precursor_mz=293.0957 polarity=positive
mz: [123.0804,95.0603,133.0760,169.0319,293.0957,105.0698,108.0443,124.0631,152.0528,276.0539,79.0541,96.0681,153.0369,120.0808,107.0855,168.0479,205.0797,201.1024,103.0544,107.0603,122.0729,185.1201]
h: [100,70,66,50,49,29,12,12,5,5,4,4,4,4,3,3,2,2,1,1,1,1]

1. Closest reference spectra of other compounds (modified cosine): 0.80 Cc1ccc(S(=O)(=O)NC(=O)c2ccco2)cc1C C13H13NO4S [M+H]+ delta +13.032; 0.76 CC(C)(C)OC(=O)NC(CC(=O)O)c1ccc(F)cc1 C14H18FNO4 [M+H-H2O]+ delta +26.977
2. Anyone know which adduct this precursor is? [M+H]+
3. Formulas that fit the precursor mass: C14H16N2O3S (+0.9 ppm), C9H19F3N2OS2 (-2.3 ppm), C12H18FO5P (+2.9 ppm), C9H17ClN6OS (+3.8 ppm); 24 CHNOPSFCl formulas within 5 ppm
4. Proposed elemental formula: C14H16N2O3S
5. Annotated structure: S(=O)(=O)(Nc1nocc1C1CC1)c1ccc(C)c(C)c1
6. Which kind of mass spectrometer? Orbitrap ID-X
7. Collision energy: NCE 20
